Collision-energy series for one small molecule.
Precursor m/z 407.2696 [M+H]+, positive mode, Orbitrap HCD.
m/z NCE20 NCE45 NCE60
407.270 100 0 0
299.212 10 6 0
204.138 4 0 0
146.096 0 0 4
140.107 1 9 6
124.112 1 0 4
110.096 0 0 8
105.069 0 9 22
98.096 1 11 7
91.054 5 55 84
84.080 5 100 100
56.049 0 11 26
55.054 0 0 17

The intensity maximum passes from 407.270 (C26H35N2O2+) at low energy to 84.080 (C5H10N+) at high energy.
{"formula": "C26H34N2O2", "smiles": "c1(COCC2CCCN2C2CCN(C(=O)Cc3cccc(C)c3)CC2)ccccc1"}
